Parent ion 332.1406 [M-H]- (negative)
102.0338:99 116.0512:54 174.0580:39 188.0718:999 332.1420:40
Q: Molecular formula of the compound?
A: C20H19N3O2
Q: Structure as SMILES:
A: CN1CC(C(=O)N(C)Cc2cccc(C#N)c2)c2ccccc2C1=O
Q: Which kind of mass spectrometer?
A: Bruker timsTOF Pro 2
Q: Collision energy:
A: 20 eV
Q: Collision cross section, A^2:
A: 182.9
